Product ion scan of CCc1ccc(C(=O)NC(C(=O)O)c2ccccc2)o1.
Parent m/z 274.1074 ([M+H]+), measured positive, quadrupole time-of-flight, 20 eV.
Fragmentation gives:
strong (>30%): 123.045
medium (5-30%): 228.103 106.066 140.070 135.044
weak (<5%): 107.049
